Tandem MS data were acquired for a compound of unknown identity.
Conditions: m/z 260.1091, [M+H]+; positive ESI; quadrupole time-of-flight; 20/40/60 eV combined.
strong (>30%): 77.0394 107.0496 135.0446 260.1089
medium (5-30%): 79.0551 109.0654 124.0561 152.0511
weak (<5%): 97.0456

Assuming [M+H]+, what neutral mass results? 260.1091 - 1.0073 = 259.1018 Da.
Elemental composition C15H14FNO2 (+3.7 ppm, RDBE 9), picked from 16 formulas within 10 ppm.
Can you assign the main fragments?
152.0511 C8H7FNO+, loss of C7H8O
135.0446 C8H7O2+, loss of C7H8FN
124.0561 C7H7FN+, loss of C8H8O2
109.0654 C7H9O+, loss of C8H6FNO
107.0496 C7H7O+, loss of C8H8FNO
This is N-(3-fluoro-4-methylphenyl)-3-hydroxy-5-methylbenzamide (C15H14FNO2): Cc1cc(O)cc(C(=O)Nc2ccc(C)c(F)c2)c1
